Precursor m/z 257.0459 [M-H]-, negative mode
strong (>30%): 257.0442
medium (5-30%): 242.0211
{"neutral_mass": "258.0528", "formula": "C14H10O5", "rdbe": "10", "groups": "phenol; methoxy; benzene ring", "smiles": "COc1cc(O)cc2oc3cc(O)ccc3c(=O)c12", "instrument": "Orbitrap ID-X", "collision_energy": "NCE 20%"}
